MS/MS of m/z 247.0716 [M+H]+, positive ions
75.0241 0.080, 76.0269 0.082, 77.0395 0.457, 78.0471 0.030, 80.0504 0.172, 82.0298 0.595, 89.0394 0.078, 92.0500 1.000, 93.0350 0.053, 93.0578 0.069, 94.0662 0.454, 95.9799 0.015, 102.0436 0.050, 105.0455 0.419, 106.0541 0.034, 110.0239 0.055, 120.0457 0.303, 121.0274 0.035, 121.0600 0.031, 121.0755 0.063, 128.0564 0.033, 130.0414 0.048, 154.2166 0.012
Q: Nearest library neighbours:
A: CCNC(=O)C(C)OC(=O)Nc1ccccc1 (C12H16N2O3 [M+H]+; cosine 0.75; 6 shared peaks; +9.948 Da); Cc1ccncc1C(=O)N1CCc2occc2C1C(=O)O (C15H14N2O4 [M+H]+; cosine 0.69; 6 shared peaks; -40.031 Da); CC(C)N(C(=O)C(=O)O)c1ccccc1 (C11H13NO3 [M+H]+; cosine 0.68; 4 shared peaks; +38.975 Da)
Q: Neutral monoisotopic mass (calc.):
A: 246.0641
Q: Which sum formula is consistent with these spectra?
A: C12H10N2O4
Q: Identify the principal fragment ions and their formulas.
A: 92.0500 C6H6N+; 82.0298 C4H4NO+; 77.0395 C6H5+
Q: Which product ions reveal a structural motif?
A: 77.0395 = phenyl
Q: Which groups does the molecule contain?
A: carboxylic acid, amide, benzene ring
Q: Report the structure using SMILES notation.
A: O=C(Cc1ccon1)Nc1ccc(C(=O)O)cc1
Q: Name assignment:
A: 4-[2-(1,2-oxazol-3-yl)acetamido]benzoic acid
Q: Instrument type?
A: Bruker timsTOF Pro 2
Q: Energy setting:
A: 60 eV
Q: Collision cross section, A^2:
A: 155.5
